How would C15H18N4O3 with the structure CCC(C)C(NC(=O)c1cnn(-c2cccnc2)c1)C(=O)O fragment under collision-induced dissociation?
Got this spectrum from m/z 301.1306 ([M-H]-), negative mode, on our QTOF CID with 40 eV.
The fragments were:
230.129 18
200.071 5
174.067 5 C9H8N3O-
158.035 5 C8H4N3O-
145.040 4
144.057 63 C8H6N3-
119.061 3
117.046 100
110.098 5
93.044 36
82.065 2 C5H8N-
Ion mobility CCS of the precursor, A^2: 191.6
